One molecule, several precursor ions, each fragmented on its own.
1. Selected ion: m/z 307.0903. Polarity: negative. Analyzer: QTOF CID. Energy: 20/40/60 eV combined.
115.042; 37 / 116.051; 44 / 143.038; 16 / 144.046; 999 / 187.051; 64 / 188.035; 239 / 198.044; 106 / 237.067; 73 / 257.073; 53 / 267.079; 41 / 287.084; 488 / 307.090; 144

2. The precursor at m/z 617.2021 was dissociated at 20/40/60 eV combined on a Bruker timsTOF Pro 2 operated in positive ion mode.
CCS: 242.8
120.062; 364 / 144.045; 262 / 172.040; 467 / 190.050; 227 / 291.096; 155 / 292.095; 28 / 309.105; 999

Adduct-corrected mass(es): 308.0976 from 307.0903 as [M-H]-, 308.0974 from 617.2021 as [2M+H]+.
State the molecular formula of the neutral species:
C15H14F2N2O3
Annotate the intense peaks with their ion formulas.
from the [2M+H]+ precursor, 309.105 C15H15F2N2O3+, 172.040 C10H6NO2+, 144.045 C6H7FNO2+, 120.062 C5H8F2N+
What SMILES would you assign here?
O=C(c1cc2ccccc2c(=O)[nH]1)N1CC(F)(F)CC1CO
